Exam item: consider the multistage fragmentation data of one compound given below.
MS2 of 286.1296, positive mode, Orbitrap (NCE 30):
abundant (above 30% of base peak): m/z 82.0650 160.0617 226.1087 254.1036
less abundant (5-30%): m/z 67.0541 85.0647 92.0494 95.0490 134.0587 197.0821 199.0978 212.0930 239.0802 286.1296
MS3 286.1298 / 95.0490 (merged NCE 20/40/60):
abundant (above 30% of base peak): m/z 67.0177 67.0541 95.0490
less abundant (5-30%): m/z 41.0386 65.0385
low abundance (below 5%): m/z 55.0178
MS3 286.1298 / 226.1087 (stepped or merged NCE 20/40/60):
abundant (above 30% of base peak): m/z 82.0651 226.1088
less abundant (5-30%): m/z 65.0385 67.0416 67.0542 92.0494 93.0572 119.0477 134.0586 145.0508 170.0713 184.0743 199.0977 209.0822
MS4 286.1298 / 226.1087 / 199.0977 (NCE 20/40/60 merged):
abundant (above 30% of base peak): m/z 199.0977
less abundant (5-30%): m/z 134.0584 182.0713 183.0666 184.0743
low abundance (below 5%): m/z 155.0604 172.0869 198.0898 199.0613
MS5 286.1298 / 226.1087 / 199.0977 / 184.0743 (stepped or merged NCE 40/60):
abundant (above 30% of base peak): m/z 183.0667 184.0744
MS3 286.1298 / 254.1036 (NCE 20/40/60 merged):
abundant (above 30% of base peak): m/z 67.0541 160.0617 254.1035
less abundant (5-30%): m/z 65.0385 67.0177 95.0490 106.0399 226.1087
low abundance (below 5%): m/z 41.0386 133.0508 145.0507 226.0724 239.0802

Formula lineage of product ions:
C14H16N5O2+, minus C2H4O2 gives C12H12N5+, minus CHN gives C11H11N4+, minus CH3 gives C10H8N4+
C14H16N5O2+, minus CH4O gives C13H12N5O+
How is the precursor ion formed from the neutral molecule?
[M+H]+
Determine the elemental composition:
C14H15N5O2
Annotated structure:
C(c1nc(-c2cccn3ncnc23)no1)C1(COC)CC1
